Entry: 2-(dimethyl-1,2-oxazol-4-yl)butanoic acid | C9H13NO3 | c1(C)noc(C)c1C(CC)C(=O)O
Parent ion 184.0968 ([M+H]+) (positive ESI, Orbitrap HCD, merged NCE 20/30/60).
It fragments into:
tall (above 30% of base peak): 184.0969 [C9H14NO3+],43.0177 [C2H3O+] | medium (5-30%): 114.0911,96.0805 [C6H10N+],79.0539 | short (below 5%): 138.0912 [C8H12NO+],124.0755 [C7H10NO+],97.0645,95.0488 [C6H7O+],81.0696,81.0570 [C5H7N+],72.0804,68.0492 [C4H6N+],42.0337
